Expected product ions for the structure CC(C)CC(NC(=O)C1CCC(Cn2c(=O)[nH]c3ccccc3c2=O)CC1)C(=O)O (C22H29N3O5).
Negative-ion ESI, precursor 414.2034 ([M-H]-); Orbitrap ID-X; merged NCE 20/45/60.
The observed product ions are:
41.9979 33
118.0290 13
130.0862 61
161.0343 73
174.0420 8
255.1117 6
283.1067 43
300.1329 10
352.1995 11
370.2110 51
414.2016 100
